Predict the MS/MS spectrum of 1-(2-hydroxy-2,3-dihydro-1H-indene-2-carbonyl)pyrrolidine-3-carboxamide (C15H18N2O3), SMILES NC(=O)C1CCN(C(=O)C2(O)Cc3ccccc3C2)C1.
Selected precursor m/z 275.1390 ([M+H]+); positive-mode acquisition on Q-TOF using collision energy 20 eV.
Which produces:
m/z I annotation
98.0612 0.319 C5H8NO+
113.0719 0.040 C5H9N2O+
115.0876 0.191 C5H11N2O+
124.0404 0.284 C6H6NO2+
133.0656 0.041 C9H9O+
141.0667 1.000 C6H9N2O2+
143.0497 0.509 C10H7O+
257.1295 0.154 C15H17N2O2+
275.1395 0.232 C15H19N2O3+
Ion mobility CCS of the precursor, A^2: 161.9
